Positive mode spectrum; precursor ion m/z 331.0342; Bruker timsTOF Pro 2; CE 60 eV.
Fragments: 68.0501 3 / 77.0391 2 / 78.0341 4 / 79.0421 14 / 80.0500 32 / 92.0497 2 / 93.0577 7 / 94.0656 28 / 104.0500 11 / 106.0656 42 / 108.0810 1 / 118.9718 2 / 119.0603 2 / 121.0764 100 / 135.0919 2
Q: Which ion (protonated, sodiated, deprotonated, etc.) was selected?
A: [M+H]+
Q: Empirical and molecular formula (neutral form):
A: C13H15ClN2O2S2
Q: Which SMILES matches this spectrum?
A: Cc1cc(S(=O)(=O)N(C)C(C)c2cccnc2)sc1Cl
Q: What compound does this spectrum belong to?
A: 5-chloro-N,4-dimethyl-N-[1-(pyridin-3-yl)ethyl]thiophene-2-sulfonamide
